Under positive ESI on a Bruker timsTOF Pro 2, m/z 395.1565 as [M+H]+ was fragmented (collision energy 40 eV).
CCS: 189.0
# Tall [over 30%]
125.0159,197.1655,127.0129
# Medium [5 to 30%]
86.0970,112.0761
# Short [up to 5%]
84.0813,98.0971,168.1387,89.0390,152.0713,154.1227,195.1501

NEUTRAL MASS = 394.1482
PRECURSOR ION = C20H28ClN2O2S+
FRAGMENTS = 197.1655 C11H21N2O+; 125.0159 C7H6Cl+; 86.0970 C5H12N+
DIAGNOSTIC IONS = 125.0159 = chlorobenzyl, 84.0813 = tetrahydropyridinium (piperidine type)
FORMULA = C20H27ClN2O2S
RDBE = 8
GROUPS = amide, thioether, benzene ring, piperidine, aryl chloride
NAME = 2-{[(4-chlorophenyl)methyl]sulfanyl}-1-[3-(piperidine-1-carbonyl)piperidin-1-yl]ethan-1-one
SMILES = O=C(CSCc1ccc(Cl)cc1)N1CCCC(C(=O)N2CCCCC2)C1
